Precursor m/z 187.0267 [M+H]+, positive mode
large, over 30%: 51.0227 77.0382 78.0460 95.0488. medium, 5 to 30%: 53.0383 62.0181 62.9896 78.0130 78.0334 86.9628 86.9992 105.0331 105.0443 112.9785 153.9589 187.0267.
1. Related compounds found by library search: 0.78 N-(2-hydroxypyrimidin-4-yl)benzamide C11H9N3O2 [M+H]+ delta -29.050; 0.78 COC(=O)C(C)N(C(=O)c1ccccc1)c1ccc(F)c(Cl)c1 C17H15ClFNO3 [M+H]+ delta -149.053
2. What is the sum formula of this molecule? C7H7ClN2O2
3. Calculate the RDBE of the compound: 5
4. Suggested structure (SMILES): C1CC1c1[nH]nc(C(=O)O)c1Cl
5. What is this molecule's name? 4-chloro-3-cyclopropyl-1H-pyrazole-5-carboxylic acid
6. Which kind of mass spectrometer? Orbitrap ID-X
7. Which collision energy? NCE 45%
